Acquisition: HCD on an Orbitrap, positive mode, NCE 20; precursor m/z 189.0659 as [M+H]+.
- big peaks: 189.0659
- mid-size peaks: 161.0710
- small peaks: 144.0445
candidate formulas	C10H8N2O2 (+0.2 ppm), C7H12ClF3 (+3.5 ppm), C5H11F3N2S (-4.7 ppm), C5H9ClN6 (+4.8 ppm)
formula	C10H8N2O2
precursor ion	C10H9N2O2+
fragments	161.0710 C9H9N2O+
rdbe	8
smiles	Nc1c(C(=O)O)ncc2ccccc12
